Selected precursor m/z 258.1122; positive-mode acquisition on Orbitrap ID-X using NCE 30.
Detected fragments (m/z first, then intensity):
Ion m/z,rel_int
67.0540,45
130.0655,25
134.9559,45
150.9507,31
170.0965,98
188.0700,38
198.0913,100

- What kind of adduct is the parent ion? [M+H-H2O]+
- Deduce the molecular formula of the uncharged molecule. C15H17NO4
- How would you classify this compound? Amino acids, peptides, and analogues
- What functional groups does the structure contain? carboxylic acid; aldehyde; alcohol; aniline nitrogen; benzene ring
- Enter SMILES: O=Cc1ccc(NC(C=CC=CCO)CC(=O)O)cc1
